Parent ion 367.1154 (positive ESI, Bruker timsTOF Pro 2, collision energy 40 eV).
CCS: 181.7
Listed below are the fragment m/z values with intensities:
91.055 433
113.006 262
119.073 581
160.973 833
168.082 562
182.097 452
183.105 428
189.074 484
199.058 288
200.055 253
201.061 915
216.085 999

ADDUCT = [M+H]+
FORMULA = C17H22N2O3S2
RDBE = 8
SMILES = Cc1ccc(S(=O)(=O)Nc2cc(CN3CCOCC3)ccc2C)s1
